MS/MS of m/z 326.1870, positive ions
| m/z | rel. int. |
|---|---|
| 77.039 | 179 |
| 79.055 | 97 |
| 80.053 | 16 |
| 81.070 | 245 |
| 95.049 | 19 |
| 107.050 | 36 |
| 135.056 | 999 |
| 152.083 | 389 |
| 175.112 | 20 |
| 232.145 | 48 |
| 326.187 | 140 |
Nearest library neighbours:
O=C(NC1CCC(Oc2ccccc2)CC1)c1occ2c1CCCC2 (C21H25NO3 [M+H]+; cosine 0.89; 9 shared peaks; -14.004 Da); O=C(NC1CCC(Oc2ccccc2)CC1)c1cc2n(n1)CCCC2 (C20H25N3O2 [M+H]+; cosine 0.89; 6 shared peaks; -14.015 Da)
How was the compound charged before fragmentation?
[M+H]+
Candidate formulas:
C16H24FN3O3 (-1.4 ppm), C19H23N3O2 (+2.1 ppm), C14H21F2N7 (-9.0 ppm); 27 CHNOPSFCl formulas within 10 ppm
Top-ranked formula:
C19H23N3O2
Major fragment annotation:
232.145 C13H18N3O+; 152.083 C7H10N3O+; 135.056 C7H7N2O+; 107.050 C7H7O+; 81.070 C6H9+; 79.055 C6H7+; 77.039 C6H5+
Precursor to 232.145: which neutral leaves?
C6H6O
SMILES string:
C1CC(Oc2ccccc2)CCC1NC(=O)c1cc(C2CC2)[nH]n1
Which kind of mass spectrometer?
Bruker timsTOF Pro 2
CE:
20/40/60 eV combined
Collision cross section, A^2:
191.1
